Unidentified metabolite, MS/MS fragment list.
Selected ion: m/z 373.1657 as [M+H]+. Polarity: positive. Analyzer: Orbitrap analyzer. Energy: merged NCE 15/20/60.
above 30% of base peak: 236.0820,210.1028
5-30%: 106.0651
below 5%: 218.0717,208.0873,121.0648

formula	C22H20N4O2
smiles	c1ccn2cc(-c3ccccc3NC(=O)NCc3ccc(OC)cc3)nc2c1
